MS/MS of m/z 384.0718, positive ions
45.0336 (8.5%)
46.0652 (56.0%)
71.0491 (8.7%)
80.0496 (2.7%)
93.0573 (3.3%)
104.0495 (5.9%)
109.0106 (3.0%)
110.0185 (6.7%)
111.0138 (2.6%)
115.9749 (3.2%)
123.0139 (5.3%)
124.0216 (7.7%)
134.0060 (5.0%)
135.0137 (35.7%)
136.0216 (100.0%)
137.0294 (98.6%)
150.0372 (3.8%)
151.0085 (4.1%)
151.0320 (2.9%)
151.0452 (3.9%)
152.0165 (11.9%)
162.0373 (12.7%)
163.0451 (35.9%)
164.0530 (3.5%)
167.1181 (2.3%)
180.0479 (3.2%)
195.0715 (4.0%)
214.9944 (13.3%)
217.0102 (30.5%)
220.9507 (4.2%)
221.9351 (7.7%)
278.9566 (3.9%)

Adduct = [M+H]+
Formula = C12H21N3O5S3
Groups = methoxy; secondary amine; sulfonamide; thiophene
Smiles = CCNC1CN(CCCOC)S(=O)(=O)c2sc(S(N)(=O)=O)cc21
Name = Brinzolamide
Instrument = Orbitrap ID-X
Collision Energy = 60% (normalized)
